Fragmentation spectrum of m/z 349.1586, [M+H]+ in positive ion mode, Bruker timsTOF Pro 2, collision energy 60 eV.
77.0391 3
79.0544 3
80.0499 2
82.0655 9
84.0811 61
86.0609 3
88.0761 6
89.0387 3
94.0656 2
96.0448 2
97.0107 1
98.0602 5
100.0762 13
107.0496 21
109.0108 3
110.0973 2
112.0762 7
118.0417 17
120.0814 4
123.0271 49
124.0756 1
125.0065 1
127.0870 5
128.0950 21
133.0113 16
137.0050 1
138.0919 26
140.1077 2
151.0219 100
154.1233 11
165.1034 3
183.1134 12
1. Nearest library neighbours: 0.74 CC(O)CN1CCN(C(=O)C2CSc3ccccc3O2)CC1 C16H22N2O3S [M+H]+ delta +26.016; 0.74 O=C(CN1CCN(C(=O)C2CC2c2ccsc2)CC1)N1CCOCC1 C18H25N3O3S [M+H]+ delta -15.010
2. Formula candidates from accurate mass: C18H24N2O3S (+1.6 ppm), C17H29ClO3S (-3.6 ppm), C18H27ClF2S (+6.7 ppm), C9H23F2N6O4P (+7.7 ppm), C15H20N6O4 (-9.4 ppm); 68 CHNOPSFCl formulas within 10 ppm
3. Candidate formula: C18H24N2O3S
4. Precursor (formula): C18H25N2O3S+
5. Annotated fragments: 151.0219 C8H7OS+; 138.0919 C8H12NO+; 133.0113 C8H5S+; 128.0950 C6H12N2O+; 123.0271 C7H7S+; 118.0417 C8H6O+; 107.0496 C7H7O+; 84.0811 C5H10N+
6. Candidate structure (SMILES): CC1CN(C(=O)C2CSc3ccccc3O2)CC1N1CCOCC1
